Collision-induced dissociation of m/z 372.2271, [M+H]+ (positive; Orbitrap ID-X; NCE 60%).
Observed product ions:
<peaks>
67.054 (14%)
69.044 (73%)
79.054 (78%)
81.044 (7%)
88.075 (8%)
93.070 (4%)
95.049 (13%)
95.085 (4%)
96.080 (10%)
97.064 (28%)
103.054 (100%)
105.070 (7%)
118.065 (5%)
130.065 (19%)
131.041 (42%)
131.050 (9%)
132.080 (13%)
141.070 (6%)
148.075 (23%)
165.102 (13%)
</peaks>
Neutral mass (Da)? 371.2209
Precursor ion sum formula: C21H30N3O3+
Top-ranked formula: C21H29N3O3
Resolved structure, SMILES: CC(C)OCc1ccccc1CC(=O)NC1CC(Cn2cccn2)CC1O
